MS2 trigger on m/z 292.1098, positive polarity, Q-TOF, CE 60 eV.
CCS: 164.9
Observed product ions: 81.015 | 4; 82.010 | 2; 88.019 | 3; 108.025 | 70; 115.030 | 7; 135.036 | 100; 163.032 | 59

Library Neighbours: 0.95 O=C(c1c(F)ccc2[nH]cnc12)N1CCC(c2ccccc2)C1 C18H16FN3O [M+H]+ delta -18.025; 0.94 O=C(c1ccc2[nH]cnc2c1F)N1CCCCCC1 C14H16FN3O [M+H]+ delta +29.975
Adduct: [M+H]+
Candidate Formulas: C14H14FN3O3 (+2.1 ppm), C9H18ClN7S (-2.6 ppm), C12H11F2N7 (-6.4 ppm), C12H14ClN7 (+8.9 ppm), C7H19F2N5OS2 (+9.0 ppm); 36 CHNOPSFCl formulas within 10 ppm
Formula: C14H14FN3O3
Fragments: 163.032 C8H4FN2O+; 135.036 C7H4FN2+
Smiles: COC(=O)C1(CNC(=O)c2ccc3[nH]cnc3c2F)CC1
